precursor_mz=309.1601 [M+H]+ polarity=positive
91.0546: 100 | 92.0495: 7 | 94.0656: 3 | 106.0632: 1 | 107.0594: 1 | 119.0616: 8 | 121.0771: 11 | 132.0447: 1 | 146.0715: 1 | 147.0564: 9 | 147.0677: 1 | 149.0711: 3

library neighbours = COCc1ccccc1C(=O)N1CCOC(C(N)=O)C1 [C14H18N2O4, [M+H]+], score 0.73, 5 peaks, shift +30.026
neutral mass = 308.1525
formula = C19H20N2O2
fragments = 147.0564 C8H7N2O+; 121.0771 C7H9N2+; 119.0616 C7H7N2+; 92.0495 C6H6N+; 91.0546 C7H7+
name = N-(2-oxo-2,3-dihydro-1H-indol-5-yl)-3-phenylpentanamide
smiles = CCC(CC(=O)Nc1ccc2c(c1)CC(=O)N2)c1ccccc1
instrument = Bruker timsTOF Pro 2
collision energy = 60 eV
ccs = 179.1
